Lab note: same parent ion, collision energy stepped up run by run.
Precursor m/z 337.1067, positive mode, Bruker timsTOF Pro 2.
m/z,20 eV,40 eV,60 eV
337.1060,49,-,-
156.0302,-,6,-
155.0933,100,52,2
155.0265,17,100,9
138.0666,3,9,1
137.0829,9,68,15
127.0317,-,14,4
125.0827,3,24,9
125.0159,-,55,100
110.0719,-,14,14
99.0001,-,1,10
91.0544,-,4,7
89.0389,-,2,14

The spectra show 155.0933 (C6H11N4O+) as the strongest signal at low energy, with 125.0159 (C7H6Cl+) taking its place at high energy.
Q: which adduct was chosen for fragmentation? [M+H]+
Top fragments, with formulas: 155.0933 C6H11N4O+; 155.0265 C8H8ClO+; 137.0829 C6H9N4+; 127.0317 C7H8Cl+; 125.0827 C5H9N4+; 125.0159 C7H6Cl+; 110.0719 C5H8N3+; 99.0001 C5H4Cl+
What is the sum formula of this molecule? C15H17ClN4O3
Compound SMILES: COc1cccc(Cl)c1CC(=O)NC1CCOC1c1ncn[nH]1
Structure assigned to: 2-(2-chloro-6-methoxyphenyl)-N-[(2R,3S)-2-(1H-1,2,4-triazol-5-yl)oxolan-3-yl]acetamide
